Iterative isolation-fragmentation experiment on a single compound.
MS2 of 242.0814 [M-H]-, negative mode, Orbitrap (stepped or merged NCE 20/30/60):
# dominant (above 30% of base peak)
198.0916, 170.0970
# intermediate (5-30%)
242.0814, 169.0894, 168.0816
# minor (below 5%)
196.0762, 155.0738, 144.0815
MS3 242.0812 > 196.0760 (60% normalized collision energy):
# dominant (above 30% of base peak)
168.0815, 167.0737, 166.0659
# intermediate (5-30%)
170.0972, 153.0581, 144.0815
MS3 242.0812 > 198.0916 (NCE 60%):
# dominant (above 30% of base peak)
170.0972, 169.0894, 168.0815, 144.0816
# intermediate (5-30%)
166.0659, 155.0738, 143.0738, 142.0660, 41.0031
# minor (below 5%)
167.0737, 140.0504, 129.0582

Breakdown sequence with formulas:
C14H12NO3- -(CH2O2)-> C13H10NO-
C14H12NO3- -(CO2)-> C13H12NO-
1. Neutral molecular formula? C14H13NO3
2. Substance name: 1-(3,4-dimethylphenyl)-6-oxo-1,6-dihydropyridine-3-carboxylic acid
3. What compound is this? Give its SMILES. Cc1ccc(-n2cc(C(=O)O)ccc2=O)cc1C
